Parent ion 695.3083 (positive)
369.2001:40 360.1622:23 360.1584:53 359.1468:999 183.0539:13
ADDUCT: [2M+Na]+
NEUTRAL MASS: 336.1586
FORMULA: C19H20N4O2
SMILES: CN(C)CC1CN(C(=O)c2cc3cccn3cn2)c2ccccc2O1
NAME: dimethyl[(4-{pyrrolo[1,2-c]pyrimidine-3-carbonyl}-3,4-dihydro-2H-1,4-benzoxazin-2-yl)methyl]amine
INSTRUMENT: Bruker timsTOF Pro 2
COLLISION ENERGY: 60 eV
CCS: 266.5
